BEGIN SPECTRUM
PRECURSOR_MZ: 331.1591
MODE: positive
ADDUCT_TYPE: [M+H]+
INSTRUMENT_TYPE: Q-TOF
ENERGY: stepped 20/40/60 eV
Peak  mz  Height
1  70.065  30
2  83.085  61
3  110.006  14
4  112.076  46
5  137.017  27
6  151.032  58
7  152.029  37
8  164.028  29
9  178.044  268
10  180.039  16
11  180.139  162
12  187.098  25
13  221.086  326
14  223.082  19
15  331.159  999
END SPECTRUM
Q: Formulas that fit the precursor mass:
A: C17H28ClO2P (+0.8 ppm), C17H22N4OS (+1.2 ppm), C15H29Cl2FO2 (-3.2 ppm), C13H22N4O6 (-6.4 ppm); 47 CHNOPSFCl formulas within 10 ppm
Q: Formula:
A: C17H22N4OS
Q: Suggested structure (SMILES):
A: C1CCC(CC(=O)N2CCN(c3nc4cccnc4s3)CC2)C1
